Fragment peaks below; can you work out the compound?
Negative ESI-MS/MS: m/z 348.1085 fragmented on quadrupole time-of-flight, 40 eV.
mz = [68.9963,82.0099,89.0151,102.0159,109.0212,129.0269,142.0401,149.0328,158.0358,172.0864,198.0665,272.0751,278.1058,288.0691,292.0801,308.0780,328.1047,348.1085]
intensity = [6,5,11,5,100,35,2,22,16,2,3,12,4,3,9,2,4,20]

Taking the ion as [M-H]-, the neutral mass is 348.1085 + 1.0073 = 349.1158 Da.
For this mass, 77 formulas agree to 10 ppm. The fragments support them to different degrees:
C13H15F4N5O2 -1.2 ppm, 90%
C12H16N9O2P -2.0 ppm, 93%
C16H14F3N5O +2.1 ppm, 99%
C9H22F2N5O3PS +2.5 ppm, 92%
C14H19F3N3O2P -2.6 ppm, 90%
m/z 328.1047 cannot arise from C12H16N9O2P, but from C16H14F3N5O it is readily C16H12F2N5O-.
Fragment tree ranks C16H14F3N5O first (+2.1 ppm, RDBE 11).
Here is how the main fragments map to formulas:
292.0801 C13H9F3N5-, loss of C3H4O
272.0751 C13H8F2N5-, loss of C3H5FO
158.0358 C8H4N3O-, loss of C8H9F3N2
149.0328 C5H4F3N2-, loss of C11H9N3O
129.0269 C5H3F2N2-, loss of C11H10FN3O
109.0212 C5H2FN2-, loss of C11H11F2N3O
68.9963 CF3-, loss of C15H13N5O
Fragmentation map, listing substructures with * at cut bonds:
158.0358 *C(=O)Nc1nc2ccccc2n1*
149.0328 *c1ccn(CC(F)(F)F)n1
68.9963 *C(F)(F)F
This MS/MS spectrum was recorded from O=C(Nc1nc2ccccc2n1C1CC1)c1ccn(CC(F)(F)F)n1, which has the formula C16H14F3N5O.
